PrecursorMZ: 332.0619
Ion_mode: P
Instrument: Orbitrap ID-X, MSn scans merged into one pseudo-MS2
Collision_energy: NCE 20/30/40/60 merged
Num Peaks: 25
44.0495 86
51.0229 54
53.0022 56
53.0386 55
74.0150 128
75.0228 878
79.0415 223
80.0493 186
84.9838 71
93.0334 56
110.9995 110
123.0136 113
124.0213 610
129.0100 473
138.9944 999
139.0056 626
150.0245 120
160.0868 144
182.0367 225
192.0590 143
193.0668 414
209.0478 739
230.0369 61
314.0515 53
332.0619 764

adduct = [M+H]+
formula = C16H14ClN3OS
smiles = O=C(c1cccc(Cl)c1)N1CCN=C1SCc1cccnc1
